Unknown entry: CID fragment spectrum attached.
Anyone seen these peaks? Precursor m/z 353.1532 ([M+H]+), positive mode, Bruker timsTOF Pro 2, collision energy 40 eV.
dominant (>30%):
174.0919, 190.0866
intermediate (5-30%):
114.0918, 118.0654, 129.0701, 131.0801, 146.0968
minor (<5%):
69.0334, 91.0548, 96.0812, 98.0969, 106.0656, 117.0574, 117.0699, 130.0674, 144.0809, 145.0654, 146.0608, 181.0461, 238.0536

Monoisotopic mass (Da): 352.1457
Which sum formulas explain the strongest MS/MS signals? 174.0919 C11H12NO+; 146.0968 C10H12N+; 129.0701 C10H9+; 118.0654 C8H8N+; 114.0918 C6H12NO+
Provide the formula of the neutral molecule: C17H24N2O4S
Compound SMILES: Cc1cc(N2CCCC2=O)ccc1S(=O)(=O)N1CC(C)C(CO)C1
Common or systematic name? 1-(4-{[(3S,4S)-3-(hydroxymethyl)-4-methylpyrrolidin-1-yl]sulfonyl}-3-methylphenyl)pyrrolidin-2-one
